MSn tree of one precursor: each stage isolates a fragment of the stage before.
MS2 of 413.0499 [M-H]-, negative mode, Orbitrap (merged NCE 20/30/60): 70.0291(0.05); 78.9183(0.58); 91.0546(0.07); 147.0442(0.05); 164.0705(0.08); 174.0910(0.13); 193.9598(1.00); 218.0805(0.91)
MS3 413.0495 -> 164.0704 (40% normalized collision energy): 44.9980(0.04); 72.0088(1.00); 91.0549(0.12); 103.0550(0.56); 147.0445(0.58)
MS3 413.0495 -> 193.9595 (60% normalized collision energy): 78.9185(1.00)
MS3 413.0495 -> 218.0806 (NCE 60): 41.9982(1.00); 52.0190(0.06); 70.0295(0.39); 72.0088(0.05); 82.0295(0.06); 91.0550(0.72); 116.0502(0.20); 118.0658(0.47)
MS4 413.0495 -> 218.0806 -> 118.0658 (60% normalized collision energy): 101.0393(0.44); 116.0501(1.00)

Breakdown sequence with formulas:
C20H18BrN2O3- -(C8H6BrN)-> C12H12NO3- -(C4H4O3)-> C8H8N-
Q: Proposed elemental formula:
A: C20H19BrN2O3
Q: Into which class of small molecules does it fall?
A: Amino acids, peptides, and analogues
Q: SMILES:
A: O=C(CCn1ccc2c(Br)cccc21)NC(Cc1ccccc1)C(=O)O
